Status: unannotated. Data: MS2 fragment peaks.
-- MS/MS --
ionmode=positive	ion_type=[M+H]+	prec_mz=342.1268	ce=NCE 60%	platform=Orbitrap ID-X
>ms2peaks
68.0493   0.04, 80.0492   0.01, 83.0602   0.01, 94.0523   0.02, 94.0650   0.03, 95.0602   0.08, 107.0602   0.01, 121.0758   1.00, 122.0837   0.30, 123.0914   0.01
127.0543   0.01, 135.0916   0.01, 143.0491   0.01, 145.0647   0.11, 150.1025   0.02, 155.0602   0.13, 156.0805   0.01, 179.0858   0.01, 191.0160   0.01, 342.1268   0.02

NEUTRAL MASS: 341.1198
PRECURSOR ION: C18H20N3O2S+
FRAGMENTS: 122.0837 C7H10N2+, 121.0758 C7H9N2+, 95.0602 C5H7N2+
FORMULA: C18H19N3O2S
RDBE: 11
GROUPS: sulfonamide; benzene ring; pyrazole
SMILES: n1cc(C)cn1CC1CN(S(=O)(=O)c2cccc3ccccc23)C1
